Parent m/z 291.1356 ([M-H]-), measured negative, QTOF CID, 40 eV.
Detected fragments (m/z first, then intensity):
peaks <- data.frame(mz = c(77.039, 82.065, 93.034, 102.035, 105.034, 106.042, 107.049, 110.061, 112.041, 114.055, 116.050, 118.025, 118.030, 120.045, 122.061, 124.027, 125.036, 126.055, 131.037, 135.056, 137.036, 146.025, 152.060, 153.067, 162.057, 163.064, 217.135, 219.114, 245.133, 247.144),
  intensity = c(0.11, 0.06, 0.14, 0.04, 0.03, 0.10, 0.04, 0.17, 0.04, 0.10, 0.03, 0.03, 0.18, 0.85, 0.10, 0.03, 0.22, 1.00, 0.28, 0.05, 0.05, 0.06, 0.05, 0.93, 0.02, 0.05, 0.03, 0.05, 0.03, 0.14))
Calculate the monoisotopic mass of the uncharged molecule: 292.1423
Formula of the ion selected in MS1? C15H19N2O4-
What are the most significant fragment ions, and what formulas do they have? 247.144 C14H19N2O2-, 153.067 C7H9N2O2-, 126.055 C6H8NO2-, 125.036 C5H5N2O2-, 120.045 C7H6NO-, 118.030 C7H4NO-, 110.061 C6H8NO-, 93.034 C6H5O-
What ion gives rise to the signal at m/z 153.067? C7H9N2O2-
NEUTRAL_LOSSES: CO2 (carbon dioxide) to 247.144
Neutral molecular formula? C15H20N2O4
Unsaturation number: 7
Does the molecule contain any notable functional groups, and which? carboxylic acid; amide; methoxy; tertiary amine; benzene ring; pyrrolidine
2D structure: COc1ccccc1CNC(=O)CN1CCCC1C(=O)O
